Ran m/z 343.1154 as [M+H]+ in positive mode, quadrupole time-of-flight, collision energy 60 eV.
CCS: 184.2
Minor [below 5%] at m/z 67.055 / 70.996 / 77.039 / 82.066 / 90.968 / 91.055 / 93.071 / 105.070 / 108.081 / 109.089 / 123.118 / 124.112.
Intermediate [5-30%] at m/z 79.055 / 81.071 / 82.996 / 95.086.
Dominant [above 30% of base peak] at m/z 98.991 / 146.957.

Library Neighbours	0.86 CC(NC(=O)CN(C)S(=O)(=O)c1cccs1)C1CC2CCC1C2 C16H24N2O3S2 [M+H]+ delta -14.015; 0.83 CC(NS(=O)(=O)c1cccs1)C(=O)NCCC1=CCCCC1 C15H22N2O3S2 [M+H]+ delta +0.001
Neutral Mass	342.1072
Candidate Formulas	C12H15FN6O5 (-2.0 ppm), C15H22N2O3S2 (+2.7 ppm), C10H15ClN10O2 (+3.9 ppm), C19H18O6 (-6.5 ppm); 85 CHNOPSFCl formulas within 10 ppm
Formula	C15H22N2O3S2
Smiles	C(NS(=O)(=O)c1cccs1)C(=O)N1CC=C(C(C)(C)C)CC1
